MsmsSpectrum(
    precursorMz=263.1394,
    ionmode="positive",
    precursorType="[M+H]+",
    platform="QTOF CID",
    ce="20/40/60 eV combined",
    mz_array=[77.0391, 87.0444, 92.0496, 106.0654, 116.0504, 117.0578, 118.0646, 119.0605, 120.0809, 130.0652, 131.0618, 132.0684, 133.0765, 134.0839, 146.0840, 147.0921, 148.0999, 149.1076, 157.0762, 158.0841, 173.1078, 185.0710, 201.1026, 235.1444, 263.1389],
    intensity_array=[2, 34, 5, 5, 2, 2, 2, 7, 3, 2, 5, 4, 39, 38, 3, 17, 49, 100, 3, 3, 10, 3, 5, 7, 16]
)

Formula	C14H18N2O3
Name	1-(1,4-dioxane-2-carbonyl)-4-methyl-1,2,3,4-tetrahydroquinoxaline
Smiles	CN1CCN(C(=O)C2COCCO2)c2ccccc21
